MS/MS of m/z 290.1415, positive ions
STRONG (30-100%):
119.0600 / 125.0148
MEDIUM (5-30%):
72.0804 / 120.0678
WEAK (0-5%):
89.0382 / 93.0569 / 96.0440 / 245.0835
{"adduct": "[M+H]+", "neutral_mass": "289.1346", "candidate_formulas": "C14H16FN5O (+1.2 ppm), C16H20ClN3 (-1.2 ppm), C10H21F2NO6 (+1.8 ppm), C14H24FNS2 (+2.8 ppm); 8 CHNOPSFCl formulas within 5 ppm", "formula": "C16H20ClN3", "precursor_ion": "C16H21ClN3+", "diagnostic_ions": "125.0148 = chlorobenzyl", "smiles": "CN(C)CCN(Cc1ccc(Cl)cc1)c1ccccn1", "name": "Chloropyramine", "instrument": "Orbitrap ID-X", "collision_energy": "NCE 60"}
